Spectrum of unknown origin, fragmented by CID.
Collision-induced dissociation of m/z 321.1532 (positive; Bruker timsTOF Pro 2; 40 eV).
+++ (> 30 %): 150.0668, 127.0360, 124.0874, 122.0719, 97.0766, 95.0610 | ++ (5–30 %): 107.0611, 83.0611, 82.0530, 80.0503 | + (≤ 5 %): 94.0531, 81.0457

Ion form [M+H]+; neutral M computed as 321.1532 - 1.0073 = 320.1459.
Mass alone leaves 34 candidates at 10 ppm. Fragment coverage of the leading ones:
C11H16N10O2 +0.5 ppm, 100%
C16H18F2N4O +3.3 ppm, 100%
C15H20N4O4 -7.9 ppm, 100%
C9H15F3N10 +8.1 ppm, 100%
Tie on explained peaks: C16H18F2N4O vs C11H16N10O2. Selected C16H18F2N4O at +3.3 ppm, RDBE 9.
Product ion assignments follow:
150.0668 C7H8N3O+, loss of C9H11F2N
127.0360 C7H5F2+, loss of C9H14N4O
124.0874 C6H10N3+, loss of C10H9F2NO
97.0766 C5H9N2+, loss of C11H10F2N2O
83.0611 C4H7N2+, loss of C12H12F2N2O
82.0530 C4H6N2+, loss of C12H13F2N2O
Identification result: 1-[1-(2,5-difluorophenyl)propyl]-3-[(2-methylpyrimidin-4-yl)methyl]urea (C16H18F2N4O) with SMILES c1(F)ccc(F)c(C(CC)NC(=O)NCc2ccnc(C)n2)c1.
